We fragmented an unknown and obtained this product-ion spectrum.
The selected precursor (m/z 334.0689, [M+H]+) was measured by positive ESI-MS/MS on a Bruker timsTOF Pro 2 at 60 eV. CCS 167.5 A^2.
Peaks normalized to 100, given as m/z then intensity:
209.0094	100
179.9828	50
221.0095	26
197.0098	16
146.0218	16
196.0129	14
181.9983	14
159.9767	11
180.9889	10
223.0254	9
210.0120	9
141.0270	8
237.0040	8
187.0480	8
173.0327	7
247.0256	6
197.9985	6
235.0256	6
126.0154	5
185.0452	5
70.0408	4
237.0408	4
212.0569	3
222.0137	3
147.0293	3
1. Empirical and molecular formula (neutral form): C12H11ClF3N5O
2. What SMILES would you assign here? FC(F)(F)c1cnc(N2CCOCC2c2nc[nH]n2)c(Cl)c1
